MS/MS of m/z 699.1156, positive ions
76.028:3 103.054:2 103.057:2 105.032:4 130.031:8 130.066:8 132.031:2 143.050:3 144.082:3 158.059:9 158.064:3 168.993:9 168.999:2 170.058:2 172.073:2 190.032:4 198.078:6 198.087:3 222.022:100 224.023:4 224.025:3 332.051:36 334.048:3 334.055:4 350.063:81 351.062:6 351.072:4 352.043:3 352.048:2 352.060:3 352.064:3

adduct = [2M+H]+
neutral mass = 349.0555
formula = C15H15N3O3S2
groups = amide; sulfonamide; benzene ring; thiazole; alkyne
smiles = C#CCNS(=O)(=O)c1cccc(C(=O)Nc2nc(C)c(C)s2)c1
instrument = Bruker timsTOF Pro 2
collision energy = 60 eV
ccs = 255.2
